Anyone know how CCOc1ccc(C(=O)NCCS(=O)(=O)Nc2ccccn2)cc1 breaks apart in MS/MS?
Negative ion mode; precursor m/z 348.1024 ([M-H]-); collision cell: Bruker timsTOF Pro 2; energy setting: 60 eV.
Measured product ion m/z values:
strong (> 30 %): 93.045
medium (5–30 %): 91.029
weak (≤ 5 %): 76.969
Ion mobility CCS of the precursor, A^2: 195.7
